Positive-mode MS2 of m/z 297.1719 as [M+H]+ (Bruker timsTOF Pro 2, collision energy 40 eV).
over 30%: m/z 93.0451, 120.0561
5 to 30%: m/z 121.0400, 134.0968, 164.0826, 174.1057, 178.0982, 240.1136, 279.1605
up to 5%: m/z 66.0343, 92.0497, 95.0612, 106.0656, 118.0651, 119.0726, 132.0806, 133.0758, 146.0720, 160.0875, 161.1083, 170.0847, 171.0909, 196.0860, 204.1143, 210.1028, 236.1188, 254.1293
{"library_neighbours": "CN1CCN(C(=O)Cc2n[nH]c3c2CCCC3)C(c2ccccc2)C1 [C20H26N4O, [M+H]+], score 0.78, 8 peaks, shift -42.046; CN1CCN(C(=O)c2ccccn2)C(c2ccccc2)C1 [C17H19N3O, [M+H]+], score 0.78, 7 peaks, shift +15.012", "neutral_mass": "296.1637", "formula": "C17H20N4O", "fragments": "240.1136 C14H14N3O+, 164.0826 C8H10N3O+, 121.0400 C6H5N2O+, 120.0561 C6H6N3+, 93.0451 C5H5N2+", "rdbe": "10", "groups": "amide, aniline nitrogen, benzene ring, pyridine, piperazine", "smiles": "CC1CN(c2ccccc2)CCN1C(=O)c1cc(N)ccn1", "name": "2-(2-methyl-4-phenylpiperazine-1-carbonyl)pyridin-4-amine"}
